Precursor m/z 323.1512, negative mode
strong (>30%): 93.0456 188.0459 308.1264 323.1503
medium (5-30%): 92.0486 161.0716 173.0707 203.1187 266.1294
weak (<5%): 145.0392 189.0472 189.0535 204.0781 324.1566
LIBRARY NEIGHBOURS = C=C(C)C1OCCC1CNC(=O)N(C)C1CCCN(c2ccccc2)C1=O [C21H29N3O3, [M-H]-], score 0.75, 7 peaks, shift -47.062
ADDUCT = [M-H]-
FORMULA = C18H20N4O2
SMILES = CN(C(=O)Nc1ccncc1)C1CCCN(c2ccccc2)C1=O
INSTRUMENT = Bruker timsTOF Pro 2
COLLISION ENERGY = 20/40/60 eV combined
CCS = 179.1
